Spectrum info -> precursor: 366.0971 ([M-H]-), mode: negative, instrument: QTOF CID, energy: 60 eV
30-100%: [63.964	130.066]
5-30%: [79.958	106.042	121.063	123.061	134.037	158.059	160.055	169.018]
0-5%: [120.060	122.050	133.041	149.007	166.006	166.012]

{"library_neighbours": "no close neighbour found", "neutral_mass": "367.1054", "formula": "C18H19F2NO3S", "fragments": "160.055 C10H7FN-, 130.066 C9H8N-, 123.061 C8H8F-, 79.958 O3S-, 63.964 O2S-", "groups": "alcohol; sulfonamide; benzene ring; pyrrolidine; aryl fluoride", "smiles": "Cc1ccc(CS(=O)(=O)N2CC(O)CC2c2cccc(F)c2)c(F)c1"}
